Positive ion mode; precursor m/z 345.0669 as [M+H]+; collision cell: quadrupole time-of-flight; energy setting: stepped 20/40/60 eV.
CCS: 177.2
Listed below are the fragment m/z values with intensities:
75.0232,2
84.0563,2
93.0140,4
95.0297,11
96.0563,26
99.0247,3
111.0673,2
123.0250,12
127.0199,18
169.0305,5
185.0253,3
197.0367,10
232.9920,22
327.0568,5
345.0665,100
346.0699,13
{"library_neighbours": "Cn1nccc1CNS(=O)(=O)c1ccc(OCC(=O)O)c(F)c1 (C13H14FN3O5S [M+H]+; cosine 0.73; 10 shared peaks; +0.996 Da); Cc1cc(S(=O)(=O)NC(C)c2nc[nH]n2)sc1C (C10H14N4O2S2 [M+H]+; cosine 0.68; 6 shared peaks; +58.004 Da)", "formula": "C12H13FN4O5S", "fragments": "232.9920 C8H6FO5S+, 123.0250 C7H4FO+, 95.0297 C6H4F+", "smiles": "c1cc(S(=O)(=O)NCc2ncnn2C)cc(F)c1OCC(=O)O"}
